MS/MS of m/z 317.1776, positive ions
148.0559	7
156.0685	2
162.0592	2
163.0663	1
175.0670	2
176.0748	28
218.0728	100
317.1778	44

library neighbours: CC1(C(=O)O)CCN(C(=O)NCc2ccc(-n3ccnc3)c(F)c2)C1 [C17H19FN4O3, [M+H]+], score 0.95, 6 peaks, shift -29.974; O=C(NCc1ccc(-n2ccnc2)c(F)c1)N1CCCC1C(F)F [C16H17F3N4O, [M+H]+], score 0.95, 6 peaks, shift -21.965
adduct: [M+H]+
formula: C17H21FN4O
smiles: CC1(C)CCCN1C(=O)NCc1ccc(-n2ccnc2)c(F)c1
instrument: Bruker timsTOF Pro 2
collision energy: 20/40/60 eV combined
ccs: 186.8
